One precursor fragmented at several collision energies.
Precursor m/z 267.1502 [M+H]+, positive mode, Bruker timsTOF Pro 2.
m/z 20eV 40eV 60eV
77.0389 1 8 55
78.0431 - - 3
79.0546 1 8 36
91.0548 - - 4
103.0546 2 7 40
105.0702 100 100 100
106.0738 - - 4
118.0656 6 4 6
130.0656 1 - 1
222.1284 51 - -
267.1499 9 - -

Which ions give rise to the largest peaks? 222.1284 C16H16N+, 105.0702 C8H9+, 103.0546 C8H7+, 79.0546 C6H7+, 77.0389 C6H5+. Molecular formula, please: C17H18N2O. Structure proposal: Cc1ccccc1CN1c2ccccc2CC1C(N)=O.
